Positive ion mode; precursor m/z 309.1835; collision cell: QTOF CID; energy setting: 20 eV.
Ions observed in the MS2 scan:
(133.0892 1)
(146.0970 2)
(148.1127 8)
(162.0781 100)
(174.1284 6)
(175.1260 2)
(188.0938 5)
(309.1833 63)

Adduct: [M+H]+
Formula: C17H20N6
Smiles: Cc1cccc(N2CCN(c3nccn4cnnc34)CC2)c1C
